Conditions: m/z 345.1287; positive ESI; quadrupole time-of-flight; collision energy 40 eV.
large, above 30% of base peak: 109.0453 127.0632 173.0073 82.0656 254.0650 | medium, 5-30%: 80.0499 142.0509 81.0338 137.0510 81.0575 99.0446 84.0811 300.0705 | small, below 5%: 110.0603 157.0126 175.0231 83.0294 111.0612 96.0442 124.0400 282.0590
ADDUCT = [M+H]+
FORMULA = C15H21FN2O4S
SMILES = Cc1ccc(S(=O)(=O)N2CC(C(=O)O)CC(N(C)C)C2)cc1F
